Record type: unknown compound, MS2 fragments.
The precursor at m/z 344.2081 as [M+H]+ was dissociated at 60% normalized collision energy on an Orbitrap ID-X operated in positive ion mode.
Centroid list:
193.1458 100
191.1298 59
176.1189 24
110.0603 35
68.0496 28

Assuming [M+H]+, subtracting the adduct gives 344.2081 - 1.0073 = 343.2008 Da for the neutral.
Taking C18H25N5O2 from the 15 candidates at 5 ppm (0.0 ppm error, RDBE 9).
Explained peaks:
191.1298 C10H15N4+, loss of C8H11NO2
176.1189 C10H14N3+, loss of C8H12N2O2
110.0603 C6H8NO+, loss of C12H18N4O
68.0496 C4H6N+, loss of C14H20N4O2
Fragment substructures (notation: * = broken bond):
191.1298 *N1CCC(c2nc(C3CC3)n[nH]2)CC1
176.1189 *CCC(CC*)c1nc(C2CC2)n[nH]1
110.0603 *Cc1c(C)noc1C
The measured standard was 1-[4-(5-CYCLOPROPYL-4H-1,2,4-TRIAZOL-3-YL)PIPERIDIN-1-YL]-3-(3,5-DIMETHYL-1,2-OXAZOL-4-YL)PROPAN-1-ONE (C18H25N5O2), SMILES Cc1noc(C)c1CCC(=O)N1CCC(c2nc(C3CC3)n[nH]2)CC1.
